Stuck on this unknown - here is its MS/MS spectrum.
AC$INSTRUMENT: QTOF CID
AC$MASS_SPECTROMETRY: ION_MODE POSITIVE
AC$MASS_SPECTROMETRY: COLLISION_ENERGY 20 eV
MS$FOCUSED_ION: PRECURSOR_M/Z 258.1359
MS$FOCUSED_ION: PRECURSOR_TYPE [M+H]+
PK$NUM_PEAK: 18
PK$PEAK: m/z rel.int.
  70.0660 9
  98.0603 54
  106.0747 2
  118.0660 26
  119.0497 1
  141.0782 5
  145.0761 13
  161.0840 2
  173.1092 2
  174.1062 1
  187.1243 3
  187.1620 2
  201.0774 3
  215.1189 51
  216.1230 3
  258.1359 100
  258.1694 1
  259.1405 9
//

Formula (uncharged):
C13H15N5O
Predicted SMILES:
Cc1ccc(-c2nnn(CC(=O)NC3CC3)n2)cc1
